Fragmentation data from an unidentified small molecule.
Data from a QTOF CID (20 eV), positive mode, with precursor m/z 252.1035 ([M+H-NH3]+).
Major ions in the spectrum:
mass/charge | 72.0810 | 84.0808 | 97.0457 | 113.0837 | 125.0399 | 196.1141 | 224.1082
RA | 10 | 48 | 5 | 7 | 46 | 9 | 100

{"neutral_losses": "CO (carbon monoxide) to 224.1082", "formula": "C13H17FN2O3", "smiles": "CC(C)(CNC(=O)COc1cccc(F)c1)C(N)=O"}
